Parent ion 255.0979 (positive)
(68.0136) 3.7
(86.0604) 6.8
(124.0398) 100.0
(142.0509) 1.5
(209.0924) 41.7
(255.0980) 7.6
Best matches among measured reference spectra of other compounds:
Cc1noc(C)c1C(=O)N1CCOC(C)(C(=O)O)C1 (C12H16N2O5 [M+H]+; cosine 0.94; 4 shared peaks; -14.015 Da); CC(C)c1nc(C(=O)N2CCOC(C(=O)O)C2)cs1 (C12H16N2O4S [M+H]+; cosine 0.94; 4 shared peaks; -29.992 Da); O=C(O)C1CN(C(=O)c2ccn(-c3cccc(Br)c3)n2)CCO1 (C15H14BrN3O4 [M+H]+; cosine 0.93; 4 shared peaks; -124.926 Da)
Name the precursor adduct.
[M+H]+
Anyone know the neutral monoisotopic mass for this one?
254.0903
Formula:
C11H14N2O5
Looking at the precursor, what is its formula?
C11H15N2O5+
Identify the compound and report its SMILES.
CCc1ocnc1C(=O)N1CCOC(C(=O)O)C1
MS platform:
Bruker timsTOF Pro 2
CE:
20/40/60 eV combined
CCS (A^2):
151.8
